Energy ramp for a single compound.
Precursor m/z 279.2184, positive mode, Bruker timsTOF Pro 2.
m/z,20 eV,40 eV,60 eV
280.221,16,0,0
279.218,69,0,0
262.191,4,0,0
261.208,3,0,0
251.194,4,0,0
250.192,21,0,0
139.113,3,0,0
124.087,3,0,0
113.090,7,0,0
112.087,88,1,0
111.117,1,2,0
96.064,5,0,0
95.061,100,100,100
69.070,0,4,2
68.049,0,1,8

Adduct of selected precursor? [M+H]+. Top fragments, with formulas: 250.192 C14H24N3O+, 112.087 C5H10N3+, 95.061 C5H7N2+. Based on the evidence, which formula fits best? C15H26N4O. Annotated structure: Cn1cnc(CNC(=O)C(CN)C2CCCCCC2)c1.
